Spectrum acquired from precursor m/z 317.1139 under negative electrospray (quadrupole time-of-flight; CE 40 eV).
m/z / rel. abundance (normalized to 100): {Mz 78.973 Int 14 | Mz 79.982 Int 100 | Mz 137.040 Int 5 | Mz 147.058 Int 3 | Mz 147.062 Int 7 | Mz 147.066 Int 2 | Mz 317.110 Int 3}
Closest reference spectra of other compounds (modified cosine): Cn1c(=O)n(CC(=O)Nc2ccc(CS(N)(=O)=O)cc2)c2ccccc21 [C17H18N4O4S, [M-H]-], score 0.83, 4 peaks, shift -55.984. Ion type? [M-H]-. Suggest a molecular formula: C14H20F2N2O2S. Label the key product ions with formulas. 147.062 C10H8F-, 79.982 H2NO2S-, 78.973 HNO2S-. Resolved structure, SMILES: NS(=O)(=O)CCCN1CCCC(c2cc(F)ccc2F)C1. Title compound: 3-[3-(2,5-difluorophenyl)piperidin-1-yl]propane-1-sulfonamide.
